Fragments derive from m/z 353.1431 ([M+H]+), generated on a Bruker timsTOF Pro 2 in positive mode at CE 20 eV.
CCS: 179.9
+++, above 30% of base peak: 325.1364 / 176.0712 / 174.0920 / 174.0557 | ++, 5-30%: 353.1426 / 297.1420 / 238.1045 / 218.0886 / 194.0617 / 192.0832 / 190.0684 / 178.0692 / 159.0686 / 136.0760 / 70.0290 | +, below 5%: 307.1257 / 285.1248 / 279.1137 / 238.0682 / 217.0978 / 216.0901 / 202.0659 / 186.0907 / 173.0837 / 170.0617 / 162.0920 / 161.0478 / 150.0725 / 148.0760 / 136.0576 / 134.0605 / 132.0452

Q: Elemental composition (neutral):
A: C16H18F2N4O3
Q: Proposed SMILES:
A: COc1cccc(-n2cc(C(=O)N3CCOCC3CC(F)F)nn2)c1
